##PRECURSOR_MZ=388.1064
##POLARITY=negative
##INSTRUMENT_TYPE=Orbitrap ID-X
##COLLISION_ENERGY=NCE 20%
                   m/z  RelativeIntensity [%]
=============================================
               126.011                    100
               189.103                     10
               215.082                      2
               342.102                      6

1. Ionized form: [M+HCOO]-
2. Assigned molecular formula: C18H18ClN3O2
3. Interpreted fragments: 342.102 C18H17ClN3O2-, 189.103 C11H13N2O-, 126.011 C6H5ClN-
4. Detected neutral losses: CH2O2 (formic acid from the adduct) to 342.102
5. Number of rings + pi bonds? 11
6. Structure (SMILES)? c1ccc(NC(=O)Nc2ccccc2Cl)cc1N1CCCCC1=O
